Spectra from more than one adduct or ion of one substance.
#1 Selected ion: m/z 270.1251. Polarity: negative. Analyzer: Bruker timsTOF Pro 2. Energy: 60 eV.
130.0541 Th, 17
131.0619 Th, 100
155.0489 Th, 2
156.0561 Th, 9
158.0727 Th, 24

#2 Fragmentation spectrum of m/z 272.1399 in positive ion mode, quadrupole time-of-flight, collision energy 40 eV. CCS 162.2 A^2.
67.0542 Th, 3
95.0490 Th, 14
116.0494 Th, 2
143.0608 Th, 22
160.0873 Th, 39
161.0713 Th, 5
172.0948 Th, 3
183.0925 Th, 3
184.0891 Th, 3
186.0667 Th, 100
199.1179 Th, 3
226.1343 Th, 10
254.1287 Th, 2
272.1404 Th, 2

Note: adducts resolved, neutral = 271.1324 from 270.1251 as [M-H]-; 271.1326 from 272.1399 as [M+H]+.
{"formula": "C15H17N3O2", "fragments": "from the [M-H]- precursor, 158.0727 C9H8N3-; 156.0561 C9H6N3-; 131.0619 C8H7N2-; 130.0541 C8H6N2-", "smiles": "Cc1ccc2ncnc(NC3CCCC3C(=O)O)c2c1"}
